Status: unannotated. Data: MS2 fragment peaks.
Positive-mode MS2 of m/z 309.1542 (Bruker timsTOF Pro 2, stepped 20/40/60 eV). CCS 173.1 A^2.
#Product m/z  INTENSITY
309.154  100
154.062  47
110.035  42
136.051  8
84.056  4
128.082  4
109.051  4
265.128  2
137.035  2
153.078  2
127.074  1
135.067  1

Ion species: [M+H]+
Deduce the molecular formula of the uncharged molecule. C12H19F3N4O2
Canonical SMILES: CC(C)(C)C(NC(=O)c1cnn(CCO)c1N)C(F)(F)F
